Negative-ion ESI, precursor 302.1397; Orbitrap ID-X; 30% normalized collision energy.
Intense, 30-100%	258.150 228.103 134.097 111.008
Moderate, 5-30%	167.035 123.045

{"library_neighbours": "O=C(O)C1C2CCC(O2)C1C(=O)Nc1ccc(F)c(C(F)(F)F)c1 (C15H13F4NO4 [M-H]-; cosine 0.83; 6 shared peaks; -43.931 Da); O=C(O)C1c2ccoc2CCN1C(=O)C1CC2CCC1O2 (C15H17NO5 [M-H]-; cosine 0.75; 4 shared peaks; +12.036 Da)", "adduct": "[M-H]-", "candidate_formulas": "C17H21NO4 (-0.3 ppm), C15H23F2NOS (+0.4 ppm), C18H22FNS (+4.2 ppm), C18H17N5 (-4.7 ppm); 14 CHNOPSFCl formulas within 5 ppm", "formula": "C17H21NO4", "smiles": "CCc1cccc(C)c1NC(=O)C1C2CCC(O2)C1C(=O)O"}
